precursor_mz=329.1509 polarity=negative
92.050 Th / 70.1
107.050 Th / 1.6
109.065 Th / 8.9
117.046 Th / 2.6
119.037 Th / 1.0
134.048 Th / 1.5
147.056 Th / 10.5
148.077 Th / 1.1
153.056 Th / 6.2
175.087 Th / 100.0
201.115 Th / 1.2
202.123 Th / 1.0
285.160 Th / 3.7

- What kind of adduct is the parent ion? [M-H]-
- Assigned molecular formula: C18H22N2O4
- Fragment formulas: 285.160 C17H21N2O2-; 175.087 C10H11N2O-; 153.056 C8H9O3-; 147.056 C8H7N2O-; 109.065 C7H9O-; 92.050 C6H6N-
- Elucidated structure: O=C(CC1(C(=O)O)CCCC1)Nc1ccc(C(=O)NC2CC2)cc1
- So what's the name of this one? 1-({[4-(cyclopropylcarbamoyl)phenyl]carbamoyl}methyl)cyclopentane-1-carboxylic acid
- Instrument: Bruker timsTOF Pro 2
- Which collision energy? 40 eV
- CCS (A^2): 189.6
